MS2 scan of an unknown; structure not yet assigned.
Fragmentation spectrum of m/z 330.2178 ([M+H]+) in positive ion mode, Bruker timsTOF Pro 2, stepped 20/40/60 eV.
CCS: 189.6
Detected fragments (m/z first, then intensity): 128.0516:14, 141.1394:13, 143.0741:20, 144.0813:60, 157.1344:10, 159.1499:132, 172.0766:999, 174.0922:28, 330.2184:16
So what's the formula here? C19H27N3O2
Assigned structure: CCC(O)CN1CCN(Cc2ccc(O)c3nc(C)ccc23)CC1
Which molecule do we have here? 5-{[4-(2-hydroxybutyl)piperazin-1-yl]methyl}-2-methylquinolin-8-ol
